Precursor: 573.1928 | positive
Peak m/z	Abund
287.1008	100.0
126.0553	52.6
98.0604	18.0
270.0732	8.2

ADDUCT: [2M+H]+
FORMULA: C13H13F3N2O2
GROUPS: amide, lactam, benzene ring, trifluoromethyl
SMILES: O=C1CC(C(=O)Nc2cccc(C(F)(F)F)c2)CCN1
INSTRUMENT: Bruker timsTOF Pro 2
COLLISION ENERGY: stepped 20/40/60 eV
CCS: 212.6
